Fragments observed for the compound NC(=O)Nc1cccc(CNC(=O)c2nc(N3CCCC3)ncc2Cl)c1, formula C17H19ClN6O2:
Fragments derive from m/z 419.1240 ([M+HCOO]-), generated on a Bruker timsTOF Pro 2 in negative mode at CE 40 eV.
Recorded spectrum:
# 30-100%
147.056 [C8H7N2O-]	294.136 [C16H16N5O-]
# 5-30%
145.040 [C8H5N2O-]	173.035	182.048 [C8H9ClN3-]	330.113 [C16H17ClN5O-]	356.091 [C17H15ClN5O2-]
# 0-5%
146.070 [C8H8N3-]
